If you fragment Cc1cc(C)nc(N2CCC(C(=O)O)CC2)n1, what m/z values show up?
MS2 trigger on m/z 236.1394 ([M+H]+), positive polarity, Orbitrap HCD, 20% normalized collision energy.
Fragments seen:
#1 136.0871,3% <C7H10N3+>
#2 190.1341,10% <C11H16N3+>
#3 218.1291,16% <C12H16N3O+>
#4 236.1395,100% <C12H18N3O2+>
